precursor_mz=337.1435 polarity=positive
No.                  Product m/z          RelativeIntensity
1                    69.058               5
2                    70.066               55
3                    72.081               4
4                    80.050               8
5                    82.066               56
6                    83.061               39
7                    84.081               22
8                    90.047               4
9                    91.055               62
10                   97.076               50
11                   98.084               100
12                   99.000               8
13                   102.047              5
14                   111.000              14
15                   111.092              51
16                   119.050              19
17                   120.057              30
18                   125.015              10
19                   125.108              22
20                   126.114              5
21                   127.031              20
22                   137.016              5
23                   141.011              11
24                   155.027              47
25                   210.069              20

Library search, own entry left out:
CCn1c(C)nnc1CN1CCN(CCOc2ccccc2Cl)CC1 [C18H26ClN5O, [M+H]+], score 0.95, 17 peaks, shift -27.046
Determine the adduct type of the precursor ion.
[M+H]+
Molecular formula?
C16H21ClN4O2
Write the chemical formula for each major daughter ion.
111.092 C6H11N2+; 98.084 C5H10N2+; 91.055 C7H7+; 82.066 C5H8N+; 70.066 C4H8N+
List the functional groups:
tertiary amine, benzene ring, piperazine, aryl chloride
Report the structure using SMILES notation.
Cc1nnc(CN2CCN(CCOc3ccccc3Cl)CC2)o1
MS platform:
Bruker timsTOF Pro 2
CE:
60 eV
Collision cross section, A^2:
175.0
